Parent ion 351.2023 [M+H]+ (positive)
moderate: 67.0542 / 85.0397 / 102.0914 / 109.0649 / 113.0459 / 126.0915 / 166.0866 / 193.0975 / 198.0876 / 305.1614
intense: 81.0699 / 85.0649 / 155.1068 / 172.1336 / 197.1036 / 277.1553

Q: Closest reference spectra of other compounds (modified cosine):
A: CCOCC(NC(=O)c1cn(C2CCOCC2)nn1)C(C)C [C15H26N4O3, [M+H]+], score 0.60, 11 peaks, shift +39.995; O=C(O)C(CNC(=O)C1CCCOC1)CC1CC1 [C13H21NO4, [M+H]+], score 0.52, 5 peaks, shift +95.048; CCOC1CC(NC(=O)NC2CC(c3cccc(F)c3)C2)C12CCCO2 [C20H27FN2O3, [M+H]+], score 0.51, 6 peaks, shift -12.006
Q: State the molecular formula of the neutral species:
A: C17H26N4O4
Q: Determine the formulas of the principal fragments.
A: 197.1036 C8H13N4O2+, 172.1336 C9H18NO2+, 155.1068 C9H15O2+, 85.0649 C5H9O+, 81.0699 C6H9+
Q: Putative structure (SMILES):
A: CCOC(=O)C1CCC(NC(=O)c2cn(C3CCOCC3)nn2)CC1
Q: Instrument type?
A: Orbitrap ID-X
Q: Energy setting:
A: NCE 30
